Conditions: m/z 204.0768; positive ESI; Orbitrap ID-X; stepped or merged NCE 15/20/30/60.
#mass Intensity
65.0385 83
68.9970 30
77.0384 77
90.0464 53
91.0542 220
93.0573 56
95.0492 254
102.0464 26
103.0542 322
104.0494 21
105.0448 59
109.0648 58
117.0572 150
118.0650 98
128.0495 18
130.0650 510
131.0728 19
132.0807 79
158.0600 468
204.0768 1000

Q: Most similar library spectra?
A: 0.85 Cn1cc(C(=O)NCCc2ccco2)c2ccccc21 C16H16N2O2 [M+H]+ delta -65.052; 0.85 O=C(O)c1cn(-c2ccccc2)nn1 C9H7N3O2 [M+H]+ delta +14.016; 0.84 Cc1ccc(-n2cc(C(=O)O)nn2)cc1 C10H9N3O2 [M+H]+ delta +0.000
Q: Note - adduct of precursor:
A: [M+H]+
Q: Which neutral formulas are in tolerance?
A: C10H9N3O2 (+0.2 ppm), C7H13ClF3N (+3.3 ppm), C5H12F3N3S (-4.3 ppm), C5H10ClN7 (+4.4 ppm)
Q: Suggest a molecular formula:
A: C10H9N3O2
Q: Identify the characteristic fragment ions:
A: 77.0384 = phenyl
Q: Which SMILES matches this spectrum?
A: Cc1cccc(-n2cc(C(=O)O)nn2)c1
Q: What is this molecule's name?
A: 1-(3-methylphenyl)-1H-1,2,3-triazole-4-carboxylic acid
